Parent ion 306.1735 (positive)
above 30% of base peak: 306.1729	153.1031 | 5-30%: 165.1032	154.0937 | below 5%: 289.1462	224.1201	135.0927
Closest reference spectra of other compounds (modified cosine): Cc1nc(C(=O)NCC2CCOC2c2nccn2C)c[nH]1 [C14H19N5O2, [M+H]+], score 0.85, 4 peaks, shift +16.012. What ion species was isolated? [M+H]+. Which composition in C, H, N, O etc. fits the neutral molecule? C15H20FN5O. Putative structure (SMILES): C(C)c1ncnc(NCC2CCOC2c2nccn2C)c1F. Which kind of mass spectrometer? Bruker timsTOF Pro 2. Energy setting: 20 eV. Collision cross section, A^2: 169.4.
